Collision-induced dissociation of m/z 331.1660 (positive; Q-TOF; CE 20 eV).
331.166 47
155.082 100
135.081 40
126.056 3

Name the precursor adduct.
[M+H]+
State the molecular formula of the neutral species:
C18H22N2O4
What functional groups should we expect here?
amide; alcohol; methoxy; benzene ring
Resolved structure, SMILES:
COc1ccccc1C(C)CC(=O)N1CC(c2cc(CO)on2)C1
